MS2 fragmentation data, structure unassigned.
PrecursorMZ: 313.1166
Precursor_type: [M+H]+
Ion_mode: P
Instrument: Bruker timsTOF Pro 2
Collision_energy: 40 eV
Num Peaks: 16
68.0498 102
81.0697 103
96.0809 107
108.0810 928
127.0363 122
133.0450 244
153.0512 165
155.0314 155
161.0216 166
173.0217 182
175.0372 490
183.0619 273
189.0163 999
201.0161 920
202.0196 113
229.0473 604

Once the [M+H]+ adduct is accounted for, M = 313.1166 - 1.0073 = 312.1093 Da.
Elemental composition C15H15F3N2O2 (+2.4 ppm, RDBE 8), picked from 52 formulas within 10 ppm.
Breaking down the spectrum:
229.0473 C11H8F3O2+, loss of C4H8N2
201.0161 C9H4F3O2+, loss of C6H12N2
189.0163 C8H4F3O2+, loss of C7H12N2
183.0619 C10H9F2O+, loss of C5H7FN2O
175.0372 C8H6F3O+, loss of C7H10N2O
173.0217 C8H4F3O+, loss of C7H12N2O
161.0216 C7H4F3O+, loss of C8H12N2O
153.0512 C9H7F2+, loss of C6H9FN2O2
68.0498 C4H6N+, loss of C11H10F3NO2
Identity: N-(2-cyano-2-methylethyl)-2-(prop-2-en-1-yloxy)-5-(trifluoromethyl)benzamide, C15H15F3N2O2, structure C=CCOc1ccc(C(F)(F)F)cc1C(=O)NCC(C)C#N.
